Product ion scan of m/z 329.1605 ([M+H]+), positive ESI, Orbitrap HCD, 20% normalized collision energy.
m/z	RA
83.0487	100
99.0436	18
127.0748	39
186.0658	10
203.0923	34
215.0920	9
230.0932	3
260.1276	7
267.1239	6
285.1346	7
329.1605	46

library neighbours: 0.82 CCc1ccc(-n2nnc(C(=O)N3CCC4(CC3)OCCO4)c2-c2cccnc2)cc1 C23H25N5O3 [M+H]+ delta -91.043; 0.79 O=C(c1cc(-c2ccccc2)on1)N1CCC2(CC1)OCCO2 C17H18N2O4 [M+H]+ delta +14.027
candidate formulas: C17H20N4O3 (-1.0 ppm), C12H21ClN8O (+1.6 ppm), C10H26ClN6O2P (-3.4 ppm), C14H26F2O4S (+3.8 ppm); 23 CHNOPSFCl formulas within 5 ppm
formula: C17H20N4O3
smiles: O=C(c1cccc(Cn2cncn2)c1)N1CCC2(CC1)OCCO2
name: 8-{3-[(1H-1,2,4-TRIAZOL-1-YL)METHYL]BENZOYL}-1,4-DIOXA-8-AZASPIRO[4.5]DECANE
